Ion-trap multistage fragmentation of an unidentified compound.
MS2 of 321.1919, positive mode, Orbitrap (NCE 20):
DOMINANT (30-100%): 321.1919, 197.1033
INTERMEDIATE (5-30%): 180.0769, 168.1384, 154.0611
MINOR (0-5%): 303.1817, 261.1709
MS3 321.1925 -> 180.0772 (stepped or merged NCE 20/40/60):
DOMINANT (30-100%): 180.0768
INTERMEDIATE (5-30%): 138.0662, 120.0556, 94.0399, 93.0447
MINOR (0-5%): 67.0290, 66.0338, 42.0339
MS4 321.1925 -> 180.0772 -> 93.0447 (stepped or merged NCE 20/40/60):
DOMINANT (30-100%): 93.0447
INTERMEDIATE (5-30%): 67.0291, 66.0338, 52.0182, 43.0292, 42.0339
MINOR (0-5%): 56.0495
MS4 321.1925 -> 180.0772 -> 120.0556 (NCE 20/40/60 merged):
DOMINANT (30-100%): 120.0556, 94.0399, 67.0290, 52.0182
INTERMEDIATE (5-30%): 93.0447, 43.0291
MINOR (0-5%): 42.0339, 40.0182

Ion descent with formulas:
C16H25N4O3+ -(C8H15NO)-> C8H10N3O2+ -(C3H5NO2)-> C5H5N2+
C16H25N4O3+ -(C8H15NO)-> C8H10N3O2+ -(C2H4O2)-> C6H6N3+
The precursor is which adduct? [M+H]+. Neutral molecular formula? C16H24N4O3. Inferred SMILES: COC(=O)c1nccc(NCCNC(=O)CC2CCCCC2)n1.
